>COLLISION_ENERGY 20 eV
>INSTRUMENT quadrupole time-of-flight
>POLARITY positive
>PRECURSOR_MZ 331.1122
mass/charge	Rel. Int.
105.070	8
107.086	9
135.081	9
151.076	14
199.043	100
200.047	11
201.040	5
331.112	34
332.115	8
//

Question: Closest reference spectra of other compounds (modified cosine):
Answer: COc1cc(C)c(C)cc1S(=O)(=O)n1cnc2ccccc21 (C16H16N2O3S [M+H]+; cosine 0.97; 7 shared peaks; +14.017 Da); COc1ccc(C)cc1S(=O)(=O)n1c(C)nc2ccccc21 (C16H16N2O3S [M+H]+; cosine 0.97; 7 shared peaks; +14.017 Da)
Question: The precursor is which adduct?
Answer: [M+H]+
Question: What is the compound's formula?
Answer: C17H18N2O3S
Question: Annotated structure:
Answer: COc1cc(C)c(C)cc1S(=O)(=O)n1c(C)nc2ccccc21
